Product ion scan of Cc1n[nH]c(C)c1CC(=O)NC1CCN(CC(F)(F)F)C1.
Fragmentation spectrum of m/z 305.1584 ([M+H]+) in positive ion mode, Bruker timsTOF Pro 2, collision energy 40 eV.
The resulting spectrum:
109.077:100 110.022:6 137.072:6 152.069:25 169.095:3
Ion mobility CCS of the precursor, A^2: 167.1
